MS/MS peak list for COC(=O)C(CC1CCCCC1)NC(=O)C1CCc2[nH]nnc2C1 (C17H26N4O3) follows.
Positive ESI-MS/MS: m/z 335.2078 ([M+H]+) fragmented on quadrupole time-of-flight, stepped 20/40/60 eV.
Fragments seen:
#mz | rel_int %
94.065 | 38
96.081 | 40
126.128 | 67
186.149 | 23
247.182 | 32
275.188 | 45
307.202 | 74
335.208 | 100
CCS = 189.0
